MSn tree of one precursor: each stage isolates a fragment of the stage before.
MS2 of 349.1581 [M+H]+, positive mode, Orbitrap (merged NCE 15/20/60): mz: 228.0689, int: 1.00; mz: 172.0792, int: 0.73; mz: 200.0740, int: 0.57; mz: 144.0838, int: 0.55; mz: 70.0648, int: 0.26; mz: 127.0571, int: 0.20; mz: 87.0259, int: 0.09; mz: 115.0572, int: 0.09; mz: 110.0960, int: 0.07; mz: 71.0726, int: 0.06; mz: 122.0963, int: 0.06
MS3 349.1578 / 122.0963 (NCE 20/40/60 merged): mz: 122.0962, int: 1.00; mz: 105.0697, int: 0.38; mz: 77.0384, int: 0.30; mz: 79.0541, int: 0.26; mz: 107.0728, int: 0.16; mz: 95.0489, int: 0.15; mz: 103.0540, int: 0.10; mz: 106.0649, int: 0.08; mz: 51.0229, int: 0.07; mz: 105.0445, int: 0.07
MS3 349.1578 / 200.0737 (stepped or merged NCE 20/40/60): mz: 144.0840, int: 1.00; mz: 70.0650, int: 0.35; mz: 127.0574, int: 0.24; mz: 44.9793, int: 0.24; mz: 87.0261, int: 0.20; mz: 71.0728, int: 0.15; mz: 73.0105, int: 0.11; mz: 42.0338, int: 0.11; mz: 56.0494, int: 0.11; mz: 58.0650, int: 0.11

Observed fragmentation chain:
C18H25N2O3S+, minus C10H13NO3S gives C8H12N+
C18H25N2O3S+, minus C9H11NO gives C9H14NO2S+
{"formula": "C18H24N2O3S", "smiles": "CCC1SC(CC)C(=O)N(CC(=O)Nc2cccc(C)c2C)C1=O"}
